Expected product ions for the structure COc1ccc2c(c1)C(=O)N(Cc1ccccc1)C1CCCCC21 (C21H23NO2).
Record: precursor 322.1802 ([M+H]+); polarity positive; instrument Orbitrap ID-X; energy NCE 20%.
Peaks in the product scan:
Large (30-100%)	322.1799
Medium (5-30%)	91.0541 244.1333
Small (0-5%)	230.1177
